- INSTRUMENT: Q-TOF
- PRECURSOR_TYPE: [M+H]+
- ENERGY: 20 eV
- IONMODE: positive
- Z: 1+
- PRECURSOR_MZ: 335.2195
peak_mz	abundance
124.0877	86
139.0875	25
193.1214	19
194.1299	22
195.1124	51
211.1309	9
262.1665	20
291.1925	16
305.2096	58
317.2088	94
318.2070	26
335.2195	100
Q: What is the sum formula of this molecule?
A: C16H26N6O2
Q: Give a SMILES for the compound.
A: CCn1nc(C)c(CNC2CCOC2c2cnn(CCOC)c2)n1
